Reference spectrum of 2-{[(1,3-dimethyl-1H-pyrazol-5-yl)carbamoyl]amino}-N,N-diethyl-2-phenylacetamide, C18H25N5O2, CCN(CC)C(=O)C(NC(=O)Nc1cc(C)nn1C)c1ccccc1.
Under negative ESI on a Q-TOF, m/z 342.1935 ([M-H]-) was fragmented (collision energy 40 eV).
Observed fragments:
{95.0497 | 357; 102.0355 | 43; 104.0508 | 99; 108.0561 | 36; 110.0729 | 1000; 177.1029 | 24; 241.1086 | 34; 269.1053 | 21}
Collision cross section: 192.1
